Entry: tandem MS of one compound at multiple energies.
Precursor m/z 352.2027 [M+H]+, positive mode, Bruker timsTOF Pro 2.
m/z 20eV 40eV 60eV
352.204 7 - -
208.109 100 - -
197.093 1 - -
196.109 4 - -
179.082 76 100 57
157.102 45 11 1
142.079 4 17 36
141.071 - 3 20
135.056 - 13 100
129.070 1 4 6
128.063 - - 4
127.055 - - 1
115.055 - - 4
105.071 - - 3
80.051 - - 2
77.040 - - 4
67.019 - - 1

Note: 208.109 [C10H14N3O2+] is the top peak at low CE, replaced by 135.056 [C7H7N2O+] once the energy is high.
- Write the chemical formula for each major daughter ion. 208.109 C10H14N3O2+; 179.082 C9H11N2O2+; 157.102 C12H13+; 142.079 C11H10+; 141.071 C11H9+; 135.056 C7H7N2O+
- Molecular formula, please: C21H25N3O2
- Top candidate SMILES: Cc1cccc(C2=CCN(C(=O)c3n[nH]c4c3CC(C)OC4C)CC2)c1
